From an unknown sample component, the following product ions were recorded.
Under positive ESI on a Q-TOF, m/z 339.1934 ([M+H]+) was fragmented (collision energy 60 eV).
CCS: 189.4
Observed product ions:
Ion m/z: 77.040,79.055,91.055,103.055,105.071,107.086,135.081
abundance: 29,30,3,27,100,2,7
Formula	C18H22N6O
Smiles	COc1ccc(C)cc1CN1CCN(c2ccc3nncn3n2)CC1
